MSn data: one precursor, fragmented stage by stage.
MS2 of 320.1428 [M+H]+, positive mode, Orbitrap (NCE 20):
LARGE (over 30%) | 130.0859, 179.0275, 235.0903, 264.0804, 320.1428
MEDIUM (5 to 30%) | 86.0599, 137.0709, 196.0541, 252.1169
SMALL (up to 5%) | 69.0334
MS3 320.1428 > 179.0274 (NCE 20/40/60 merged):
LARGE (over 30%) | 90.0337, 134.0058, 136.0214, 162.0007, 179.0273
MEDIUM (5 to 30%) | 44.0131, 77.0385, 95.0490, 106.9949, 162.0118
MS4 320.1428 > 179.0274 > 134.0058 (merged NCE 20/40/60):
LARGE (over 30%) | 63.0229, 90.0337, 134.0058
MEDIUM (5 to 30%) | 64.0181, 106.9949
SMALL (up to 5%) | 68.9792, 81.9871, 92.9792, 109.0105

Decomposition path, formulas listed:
C16H22N3O2S+ -(C8H15NO)-> C8H7N2OS+ -(CH3NO)-> C7H4NS+
- What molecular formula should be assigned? C16H21N3O2S
- Give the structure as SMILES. CC(C)(C)NC(=O)c1ccc(NC(=S)NC(=O)C2CC2)cc1
